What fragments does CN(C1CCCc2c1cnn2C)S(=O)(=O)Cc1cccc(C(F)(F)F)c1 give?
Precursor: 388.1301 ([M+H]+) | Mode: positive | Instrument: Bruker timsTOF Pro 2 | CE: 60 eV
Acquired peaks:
m/z            интенсивность
136.088        100
150.104        75
122.073        55
135.093        49
159.043        47
109.076        36
107.061        33
133.077        32
Ion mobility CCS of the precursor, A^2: 176.8
